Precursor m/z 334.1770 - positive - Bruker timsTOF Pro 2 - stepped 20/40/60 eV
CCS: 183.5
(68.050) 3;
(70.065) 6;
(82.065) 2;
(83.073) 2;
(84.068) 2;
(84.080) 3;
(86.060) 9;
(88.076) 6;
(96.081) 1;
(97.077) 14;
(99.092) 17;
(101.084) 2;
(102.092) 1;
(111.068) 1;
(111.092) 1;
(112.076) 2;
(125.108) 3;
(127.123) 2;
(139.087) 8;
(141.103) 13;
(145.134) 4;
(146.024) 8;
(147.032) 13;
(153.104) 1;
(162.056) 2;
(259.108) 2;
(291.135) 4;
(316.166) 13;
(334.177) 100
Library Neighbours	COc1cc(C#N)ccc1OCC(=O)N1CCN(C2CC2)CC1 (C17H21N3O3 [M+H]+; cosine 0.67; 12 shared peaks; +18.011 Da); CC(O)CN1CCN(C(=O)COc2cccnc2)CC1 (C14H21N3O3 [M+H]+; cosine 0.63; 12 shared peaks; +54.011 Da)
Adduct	[M+H]+
Neutral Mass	333.1689
Formula	C17H23N3O4
Smiles	COc1cc(C#N)ccc1OCC(=O)N1CCN(CC(C)O)CC1
